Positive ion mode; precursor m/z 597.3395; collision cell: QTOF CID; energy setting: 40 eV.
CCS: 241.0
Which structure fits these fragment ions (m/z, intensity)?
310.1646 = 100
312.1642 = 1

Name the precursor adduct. [2M+Na]+
Predicted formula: C15H21N5O
Formula, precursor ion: C30H42N10NaO2+
